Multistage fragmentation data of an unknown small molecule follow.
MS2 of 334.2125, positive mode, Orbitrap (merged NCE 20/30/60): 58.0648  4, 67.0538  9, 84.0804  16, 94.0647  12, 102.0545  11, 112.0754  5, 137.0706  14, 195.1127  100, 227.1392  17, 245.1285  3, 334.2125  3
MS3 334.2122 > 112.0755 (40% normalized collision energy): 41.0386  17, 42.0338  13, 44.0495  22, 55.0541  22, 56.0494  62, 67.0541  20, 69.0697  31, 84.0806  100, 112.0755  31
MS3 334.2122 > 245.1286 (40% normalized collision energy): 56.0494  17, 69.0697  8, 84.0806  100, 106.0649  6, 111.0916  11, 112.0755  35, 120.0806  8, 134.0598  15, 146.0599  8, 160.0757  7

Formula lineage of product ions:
C18H28N3O3+ -(C12H18N2O2)-> C6H10NO+
C18H28N3O3+ -(C4H11NO)-> C14H17N2O2+
adduct	[M+H]+
formula	C18H27N3O3
smiles	COCC(C)NC(=O)C1CCCN(C(=O)Nc2cccc(C)c2)C1
